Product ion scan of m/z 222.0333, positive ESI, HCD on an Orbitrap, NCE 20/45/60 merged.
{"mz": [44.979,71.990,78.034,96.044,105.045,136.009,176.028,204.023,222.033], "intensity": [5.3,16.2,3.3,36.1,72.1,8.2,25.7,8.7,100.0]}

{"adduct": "[M+H]+", "formula": "C9H7N3O2S", "fragments": "204.023 C9H6N3OS+; 176.028 C8H6N3S+; 78.034 C5H4N+", "rdbe": "8", "smiles": "OC(=O)c1csc(Nc2ccccn2)n1"}
